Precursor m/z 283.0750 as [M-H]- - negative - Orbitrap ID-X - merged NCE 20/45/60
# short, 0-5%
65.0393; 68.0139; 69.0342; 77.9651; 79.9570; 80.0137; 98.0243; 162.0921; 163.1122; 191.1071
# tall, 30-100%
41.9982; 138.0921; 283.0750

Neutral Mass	284.0831
Precursor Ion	C12H15N2O4S-
Formula	C12H16N2O4S
Smiles	O=C(NS(=O)(=O)Cc1ccon1)C1CC2CCC1C2
